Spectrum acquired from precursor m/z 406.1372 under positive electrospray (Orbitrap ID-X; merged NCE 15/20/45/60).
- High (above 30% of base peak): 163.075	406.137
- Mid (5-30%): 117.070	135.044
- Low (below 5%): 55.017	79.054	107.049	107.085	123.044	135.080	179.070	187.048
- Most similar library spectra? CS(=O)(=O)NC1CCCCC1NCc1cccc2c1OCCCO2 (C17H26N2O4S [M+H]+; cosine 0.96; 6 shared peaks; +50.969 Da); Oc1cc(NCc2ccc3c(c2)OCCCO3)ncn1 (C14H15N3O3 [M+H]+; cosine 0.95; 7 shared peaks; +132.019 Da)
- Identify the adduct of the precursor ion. [M+H]+
- Which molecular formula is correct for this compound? C20H18F3N3O3
- Which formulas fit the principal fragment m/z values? 163.075 C10H11O2+; 135.080 C9H11O+; 135.044 C8H7O2+; 117.070 C9H9+; 107.049 C7H7O+
- Which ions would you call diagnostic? 107.049 = hydroxybenzyl
- Report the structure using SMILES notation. c1cc2c(cc1CNC(=O)Cn1c(C(F)(F)F)nc3ccccc31)OCCCO2
- Common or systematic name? N-[(3,4-DIHYDRO-2H-1,5-BENZODIOXEPIN-7-YL)METHYL]-2-[2-(TRIFLUOROMETHYL)-1H-1,3-BENZODIAZOL-1-YL]ACETAMIDE
